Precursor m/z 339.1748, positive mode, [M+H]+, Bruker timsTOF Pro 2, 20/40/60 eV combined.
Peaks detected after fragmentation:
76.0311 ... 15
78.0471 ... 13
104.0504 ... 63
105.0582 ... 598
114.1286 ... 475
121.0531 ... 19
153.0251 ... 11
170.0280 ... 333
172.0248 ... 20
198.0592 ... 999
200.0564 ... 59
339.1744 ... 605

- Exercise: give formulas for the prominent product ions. 198.0592 C9H12NO2S+, 114.1286 C7H16N+, 105.0582 C7H7N+
- To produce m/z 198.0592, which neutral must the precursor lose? C8H15NO
- Candidate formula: C17H26N2O3S
- Which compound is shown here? 1-(azocan-1-yl)-2-{[4-(ethanesulfonyl)phenyl]amino}ethan-1-one
- Any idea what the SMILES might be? O=S(=O)(CC)c1ccc(NCC(=O)N2CCCCCCC2)cc1
